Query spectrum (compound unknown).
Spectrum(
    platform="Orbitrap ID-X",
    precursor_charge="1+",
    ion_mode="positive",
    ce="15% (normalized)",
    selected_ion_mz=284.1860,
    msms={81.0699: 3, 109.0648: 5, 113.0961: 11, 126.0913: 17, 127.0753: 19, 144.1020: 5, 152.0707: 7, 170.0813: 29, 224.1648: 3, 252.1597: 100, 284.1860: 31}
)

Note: [M+H]+ assumed; M = 284.1860 - 1.0073 = 283.1787 Da.
Candidates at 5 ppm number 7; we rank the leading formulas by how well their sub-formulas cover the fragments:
C15H25NO4 +1.3 ppm, 100%
C13H27F2NOS +2.1 ppm, 70%
C8H25N7O2S -1.1 ppm, 60%
C9H26N5O3P +4.9 ppm, 9%
C16H21N5 -3.4 ppm, 2%
Evidence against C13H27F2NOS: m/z 127.0753 is matched only by C7H11O2+ from C15H25NO4.
C15H25NO4 (+1.3 ppm, RDBE 4) gives the best fit to the product ions.
Here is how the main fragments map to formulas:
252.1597 C14H22NO3+, loss of methanol (CH4O)
170.0813 C8H12NO3+, loss of C7H14O
127.0753 C7H11O2+, loss of C8H15NO2
126.0913 C7H12NO+, loss of C8H14O3
113.0961 C7H13O+, loss of C8H13NO3
Fragment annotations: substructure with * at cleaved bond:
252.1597 *C1(C(=O)NC2CCC(C(=O)O)CC2)CCCCC1
170.0813 *C(=O)NC1CCC(C(=O)O)CC1
127.0753 *C1CCC(C(=O)O)CC1
113.0961 *C1(OC)CCCCC1
Everything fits COC1(C(=O)NC2CCC(C(=O)O)CC2)CCCCC1, a C15H25NO4 molecule.
